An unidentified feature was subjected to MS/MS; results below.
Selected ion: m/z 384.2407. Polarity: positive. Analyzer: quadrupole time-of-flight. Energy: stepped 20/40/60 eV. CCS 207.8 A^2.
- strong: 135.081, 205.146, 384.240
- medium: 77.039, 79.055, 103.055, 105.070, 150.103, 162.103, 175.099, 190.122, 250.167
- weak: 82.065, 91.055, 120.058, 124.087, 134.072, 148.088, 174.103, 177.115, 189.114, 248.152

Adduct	[M+H]+
Formula	C21H29N5O2
Groups	amide; methoxy; tertiary amine; aniline nitrogen; benzene ring; piperazine; pyrazole
Smiles	COc1ccccc1C(C)NC(=O)CN1CCN(c2cc(C3CC3)n[nH]2)CC1
